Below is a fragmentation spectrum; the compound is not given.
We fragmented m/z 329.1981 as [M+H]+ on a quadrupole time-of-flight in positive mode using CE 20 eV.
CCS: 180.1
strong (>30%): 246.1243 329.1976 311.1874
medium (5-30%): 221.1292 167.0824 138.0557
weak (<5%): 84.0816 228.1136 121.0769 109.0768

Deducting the [M+H]+ adduct from the precursor gives 329.1981 - 1.0073 = 328.1908 Da.
Exam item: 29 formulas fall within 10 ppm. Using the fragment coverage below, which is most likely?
C16H29N2O3P -2.3 ppm, 100%
C18H24N4O2 +2.7 ppm, 100%
C11H21FN10O +7.4 ppm, 100%
Candidate C18H24N4O2 preferred (+2.7 ppm, RDBE 9); candidates such as C16H29N2O3P achieve the same coverage only with more heteroatom kinds.
Explained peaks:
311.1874 C18H23N4O+, loss of water (H2O)
246.1243 C13H16N3O2+, loss of C5H9N
228.1136 C13H14N3O+, loss of C5H11NO
221.1292 C12H17N2O2+, loss of C6H8N2
167.0824 C8H11N2O2+, loss of C10H14N2
138.0557 C7H8NO2+, loss of C11H17N3
84.0816 C5H10N+, loss of C13H15N3O2; tetrahydropyridinium (piperidine type)
Structural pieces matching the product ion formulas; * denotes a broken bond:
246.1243 *N(Cc1ccccn1)C(=O)c1coc(CCC)n1
167.0824 *CN(*)C(=O)c1coc(CCC)n1
138.0557 *C(=O)c1coc(CCC)n1
84.0816 *C1CCNCC1
These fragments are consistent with N-(piperidin-4-yl)-2-propyl-N-[(pyridin-2-yl)methyl]-1,3-oxazole-4-carboxamide, C18H24N4O2 (CCCc1nc(C(=O)N(Cc2ccccn2)C2CCNCC2)co1).
